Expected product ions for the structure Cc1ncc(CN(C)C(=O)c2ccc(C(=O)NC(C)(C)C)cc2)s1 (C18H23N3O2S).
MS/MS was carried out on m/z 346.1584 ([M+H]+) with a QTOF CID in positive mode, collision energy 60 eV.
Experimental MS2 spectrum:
(103.018 | 100) <C7H3O+>, (148.040 | 92) <C8H6NO2+>, (112.022 | 71) <C5H6NS+>, (105.034 | 50) <C7H5O+>, (120.045 | 36) <C7H6NO+>, (77.039 | 33) <C6H5+>, (70.995 | 18), (100.022 | 15) <C4H6NS+>, (75.023 | 13) <C6H3+>, (92.050 | 8) <C6H6N+>, (204.102 | 6) <C12H14NO2+>, (147.026 | 6), (176.053 | 5), (132.080 | 5) <C9H10N+>, (161.072 | 4) <C9H9N2O+>, (132.045 | 4) <C8H6NO+>
CCS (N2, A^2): 186.0
